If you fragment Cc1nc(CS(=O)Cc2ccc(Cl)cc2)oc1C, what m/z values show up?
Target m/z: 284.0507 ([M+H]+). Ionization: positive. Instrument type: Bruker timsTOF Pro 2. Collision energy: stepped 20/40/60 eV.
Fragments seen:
strong (>30%): 110.061 [C6H8NO+] 111.068 [C6H9NO+]
medium (5-30%): 68.050 [C4H6N+] 125.016 [C7H6Cl+]
weak (<5%): 69.034 82.065 [C5H8N+] 89.039 [C7H5+]
CCS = 153.0
